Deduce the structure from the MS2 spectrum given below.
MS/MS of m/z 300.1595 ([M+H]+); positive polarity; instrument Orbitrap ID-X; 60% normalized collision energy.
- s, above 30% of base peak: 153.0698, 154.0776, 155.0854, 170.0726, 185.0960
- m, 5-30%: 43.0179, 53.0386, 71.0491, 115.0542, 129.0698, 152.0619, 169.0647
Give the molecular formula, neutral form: C18H21NO3
What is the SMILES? COc1ccc2ccccc2c1CCNC(=O)C1CC(O)C1
